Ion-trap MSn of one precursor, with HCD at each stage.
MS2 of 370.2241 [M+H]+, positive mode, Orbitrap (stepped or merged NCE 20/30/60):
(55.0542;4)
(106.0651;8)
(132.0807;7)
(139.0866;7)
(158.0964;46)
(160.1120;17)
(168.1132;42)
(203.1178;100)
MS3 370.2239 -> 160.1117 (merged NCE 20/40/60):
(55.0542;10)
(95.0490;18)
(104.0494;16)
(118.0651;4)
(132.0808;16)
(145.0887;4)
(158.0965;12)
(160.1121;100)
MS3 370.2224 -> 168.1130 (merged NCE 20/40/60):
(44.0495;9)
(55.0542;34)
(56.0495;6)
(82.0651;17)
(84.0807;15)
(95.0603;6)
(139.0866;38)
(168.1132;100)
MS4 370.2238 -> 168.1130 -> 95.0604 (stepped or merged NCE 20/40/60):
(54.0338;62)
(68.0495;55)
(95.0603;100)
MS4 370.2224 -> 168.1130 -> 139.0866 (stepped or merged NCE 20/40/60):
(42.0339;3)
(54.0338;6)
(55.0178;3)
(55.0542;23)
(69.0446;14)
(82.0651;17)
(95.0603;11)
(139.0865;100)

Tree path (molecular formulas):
C20H28N5O2+ -(C9H14N4O2)-> C11H14N+
C20H28N5O2+ -(C12H14N2O)-> C8H14N3O+ -(C3H7NO)-> C5H7N2+
C20H28N5O2+ -(C12H14N2O)-> C8H14N3O+ -(CH3N)-> C7H11N2O+
- Formula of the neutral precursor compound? C20H27N5O2
- Give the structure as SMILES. Cc1noc(C2CCCN(C(=O)NCC3CCN(c4ccccc4)C3)C2)n1
